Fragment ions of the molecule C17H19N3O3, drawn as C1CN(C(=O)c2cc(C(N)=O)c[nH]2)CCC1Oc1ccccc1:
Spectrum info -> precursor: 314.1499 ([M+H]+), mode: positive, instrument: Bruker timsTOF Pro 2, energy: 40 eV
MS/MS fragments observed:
67.0540 (79) / 84.0812 (999) / 109.0996 (53) / 120.0085 (81) / 137.0359 (179) / 144.0462 (54) / 146.0221 (80) / 172.0905 (115) / 178.1249 (352) / 201.0487 (28) / 211.0632 (100) / 219.1524 (84)
CCS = 174.4
